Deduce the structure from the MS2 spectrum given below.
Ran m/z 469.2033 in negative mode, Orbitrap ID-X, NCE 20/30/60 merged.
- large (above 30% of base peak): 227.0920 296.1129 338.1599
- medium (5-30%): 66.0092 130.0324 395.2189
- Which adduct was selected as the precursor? [M-H]-
- Give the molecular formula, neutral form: C23H30N6O3S
- Give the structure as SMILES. CCCn1c(=O)c2ccc(C(=O)NC3CCCC3)cc2n2c(SCC(=O)NC(C)C)nnc12
